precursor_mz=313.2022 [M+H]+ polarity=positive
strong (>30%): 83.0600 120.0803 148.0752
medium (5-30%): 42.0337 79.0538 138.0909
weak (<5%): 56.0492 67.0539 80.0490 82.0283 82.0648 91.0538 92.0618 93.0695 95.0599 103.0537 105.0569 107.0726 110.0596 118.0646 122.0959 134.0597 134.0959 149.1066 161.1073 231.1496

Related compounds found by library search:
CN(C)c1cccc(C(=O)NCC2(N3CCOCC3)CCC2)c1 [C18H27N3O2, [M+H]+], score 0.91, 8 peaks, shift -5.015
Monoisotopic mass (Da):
312.1950
Which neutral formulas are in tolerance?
C18H24N4O (-0.3 ppm), C18H32S2 (+1.2 ppm), C10H28N6O3S (+1.8 ppm), C15H25FN4O2 (-3.9 ppm), C11H21FN10 (+4.7 ppm); 11 CHNOPSFCl formulas within 5 ppm
Composition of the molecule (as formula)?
C18H24N4O
Structure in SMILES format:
CN(C)c1cccc(C(=O)N2CCCCC2c2ccnn2C)c1
Instrument:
Orbitrap ID-X
Collision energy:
60% (normalized)
